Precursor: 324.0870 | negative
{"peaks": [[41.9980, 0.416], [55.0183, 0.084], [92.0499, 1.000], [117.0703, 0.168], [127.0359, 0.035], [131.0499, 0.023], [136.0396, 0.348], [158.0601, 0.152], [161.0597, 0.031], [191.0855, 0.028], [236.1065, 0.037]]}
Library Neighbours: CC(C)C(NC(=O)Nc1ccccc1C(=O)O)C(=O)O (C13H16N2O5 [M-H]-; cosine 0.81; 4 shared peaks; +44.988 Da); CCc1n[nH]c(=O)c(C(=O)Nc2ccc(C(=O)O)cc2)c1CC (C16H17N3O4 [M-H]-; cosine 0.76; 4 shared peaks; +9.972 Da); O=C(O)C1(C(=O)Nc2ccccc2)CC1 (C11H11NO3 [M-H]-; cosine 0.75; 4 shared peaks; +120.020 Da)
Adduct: [M-H]-
Formula: C18H15NO5
Fragments: 236.1065 C16H14NO-, 161.0597 C10H9O2-, 158.0601 C10H8NO-, 136.0396 C7H6NO2-, 117.0703 C9H9-, 92.0499 C6H6N-, 55.0183 C3H3O-, 41.9980 CNO-
Diagnostic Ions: 41.9980 = cyanate
Groups: carboxylic acid, lactone, amide, benzene ring
Smiles: CC1(C(=O)Nc2ccccc2C(=O)O)Cc2ccccc2C(=O)O1
Instrument: Orbitrap ID-X
Collision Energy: NCE 60%
